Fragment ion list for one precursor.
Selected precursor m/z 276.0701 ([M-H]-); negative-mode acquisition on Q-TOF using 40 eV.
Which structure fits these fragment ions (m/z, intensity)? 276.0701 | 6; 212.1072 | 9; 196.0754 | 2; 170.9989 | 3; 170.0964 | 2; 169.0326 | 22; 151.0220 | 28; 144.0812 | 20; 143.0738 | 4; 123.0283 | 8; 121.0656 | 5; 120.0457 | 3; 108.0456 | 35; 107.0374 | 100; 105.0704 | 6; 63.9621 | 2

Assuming [M-H]-, what neutral mass results? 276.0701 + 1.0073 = 277.0774 Da.
A 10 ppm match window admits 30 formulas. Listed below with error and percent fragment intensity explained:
C14H15NO3S +0.4 ppm, 100%
C11H16FNO4S -3.7 ppm, 100%
C8H16N5O2PS +4.1 ppm, 100%
Tie-break: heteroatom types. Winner C14H15NO3S (+0.4 ppm, RDBE 8); runner-up C11H16FNO4S needs more element kinds.
Fragment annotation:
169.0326 C8H9O2S-, loss of C6H5NO
151.0220 C8H7OS-, loss of C6H7NO2
123.0283 C7H7S-, loss of C7H7NO3
108.0456 C6H6NO-, loss of C8H8O2S
107.0374 C6H5NO-, loss of C8H9O2S
105.0704 C8H9-, loss of C6H5NO3S
Cleavage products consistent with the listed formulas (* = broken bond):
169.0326 *S(=O)(=O)c1cc(C)ccc1C
108.0456 *Nc1cccc(O)c1
107.0374 *Nc1cccc(O)c1
105.0704 *c1cc(C)ccc1C
Solution: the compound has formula C14H15NO3S and SMILES Cc1ccc(C)c(S(=O)(=O)Nc2cccc(O)c2)c1.
